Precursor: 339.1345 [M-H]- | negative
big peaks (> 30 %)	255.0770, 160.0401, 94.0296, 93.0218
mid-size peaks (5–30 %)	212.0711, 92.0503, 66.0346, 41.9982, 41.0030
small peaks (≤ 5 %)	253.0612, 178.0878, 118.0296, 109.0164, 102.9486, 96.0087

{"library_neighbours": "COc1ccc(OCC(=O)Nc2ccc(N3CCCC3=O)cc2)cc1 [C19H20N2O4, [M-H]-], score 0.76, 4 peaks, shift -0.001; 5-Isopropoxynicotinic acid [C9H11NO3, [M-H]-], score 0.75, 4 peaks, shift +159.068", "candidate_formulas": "C16H24ClF3O2 (+0.2 ppm), C19H20N2O4 (-1.6 ppm), C19H23ClF2O (+3.6 ppm), C12H25FN4O2S2 (+4.4 ppm), C9H21ClF4N6O (+4.8 ppm); 31 CHNOPSFCl formulas within 5 ppm", "formula": "C19H20N2O4", "precursor_ion": "C19H19N2O4-", "fragments": "255.0770 C14H11N2O3-; 160.0401 C9H6NO2-; 94.0296 C5H4NO-; 93.0218 C5H3NO-; 92.0503 C6H6N-; 66.0346 C4H4N-; 41.9982 CNO-; 41.0030 C2HO-", "diagnostic_ions": "41.9982 = cyanate", "smiles": "CC(=O)c1ccc(NC(=O)c2ccnc(OC3CCOCC3)c2)cc1", "instrument": "Orbitrap ID-X", "collision_energy": "NCE 60"}
